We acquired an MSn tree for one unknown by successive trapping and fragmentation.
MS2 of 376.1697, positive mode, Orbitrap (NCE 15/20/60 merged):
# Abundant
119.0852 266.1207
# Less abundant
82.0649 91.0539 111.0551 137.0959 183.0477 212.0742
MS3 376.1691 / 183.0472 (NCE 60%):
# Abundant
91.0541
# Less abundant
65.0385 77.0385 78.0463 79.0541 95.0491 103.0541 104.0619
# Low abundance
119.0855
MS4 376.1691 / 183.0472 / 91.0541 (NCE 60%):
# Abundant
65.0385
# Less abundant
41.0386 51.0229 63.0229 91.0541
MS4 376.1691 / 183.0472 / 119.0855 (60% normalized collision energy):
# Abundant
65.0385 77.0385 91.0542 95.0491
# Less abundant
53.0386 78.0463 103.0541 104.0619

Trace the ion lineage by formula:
C19H26N3O3S+, minus C10H15N3O gives C9H11O2S+, minus O2S gives C9H11+
Adduct: [M+H]+
Formula: C19H25N3O3S
Smiles: Cc1cnc(OC2CCN(S(=O)(=O)c3c(C)cc(C)cc3C)CC2)nc1
